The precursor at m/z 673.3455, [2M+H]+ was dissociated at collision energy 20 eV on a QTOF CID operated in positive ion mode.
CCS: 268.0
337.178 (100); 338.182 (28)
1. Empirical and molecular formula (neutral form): C18H20N6O
2. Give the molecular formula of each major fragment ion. 337.178 C18H21N6O+
3. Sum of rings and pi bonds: 12
